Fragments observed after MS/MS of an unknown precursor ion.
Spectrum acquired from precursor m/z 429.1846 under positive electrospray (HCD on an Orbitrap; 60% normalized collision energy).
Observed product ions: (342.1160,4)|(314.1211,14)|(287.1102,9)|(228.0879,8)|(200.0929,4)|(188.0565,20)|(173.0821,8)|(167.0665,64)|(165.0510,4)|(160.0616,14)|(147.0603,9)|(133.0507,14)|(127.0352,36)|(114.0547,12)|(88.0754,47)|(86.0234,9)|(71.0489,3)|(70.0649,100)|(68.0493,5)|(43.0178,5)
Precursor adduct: [M+H]+
Molecular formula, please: C21H22F2N6O2
Chemotaxonomic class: Pyrrolidines / Phenylpyrrolidines
Putative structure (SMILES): O=C(Nc1cnn2ccc(N3CCCC3c3cc(F)ccc3F)nc12)N1CCC(O)C1
Annotated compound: Larotrectinib
